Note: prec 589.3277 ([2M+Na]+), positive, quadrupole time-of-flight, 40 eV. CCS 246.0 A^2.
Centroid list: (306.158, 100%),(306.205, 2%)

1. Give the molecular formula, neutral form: C17H21N3O
2. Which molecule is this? N-({5-methylimidazo[1,2-a]pyridin-2-yl}methyl)bicyclo[4.1.0]heptane-7-carboxamide
3. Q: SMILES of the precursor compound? C1CCC2C(C1)C2C(=O)NCc1cn2c(C)cccc2n1
